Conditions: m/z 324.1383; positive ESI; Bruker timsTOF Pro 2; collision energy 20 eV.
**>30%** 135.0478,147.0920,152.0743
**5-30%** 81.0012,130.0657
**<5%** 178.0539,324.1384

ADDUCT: [M+H]+
FORMULA: C15H21N3O3S
NAME: 1-[2-(3-cyanophenyl)ethyl]-3-(4-methanesulfonylbutan-2-yl)urea
SMILES: CC(CCS(C)(=O)=O)NC(=O)NCCc1cccc(C#N)c1
